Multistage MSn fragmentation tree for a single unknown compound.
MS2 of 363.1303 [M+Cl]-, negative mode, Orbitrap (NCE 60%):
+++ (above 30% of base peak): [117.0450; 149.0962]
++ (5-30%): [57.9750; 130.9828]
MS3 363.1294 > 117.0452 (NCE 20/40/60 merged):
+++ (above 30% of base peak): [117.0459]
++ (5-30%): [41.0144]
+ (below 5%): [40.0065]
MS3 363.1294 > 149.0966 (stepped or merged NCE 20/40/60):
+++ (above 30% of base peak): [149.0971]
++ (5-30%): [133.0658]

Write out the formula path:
C19H24ClN2OS- -(C9H11ClN2S)-> C10H13O-
Which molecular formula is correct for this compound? C19H24N2OS
Structure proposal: c1(C(C)(C)C)ccc(OCCNC(=S)Nc2ccccc2)cc1
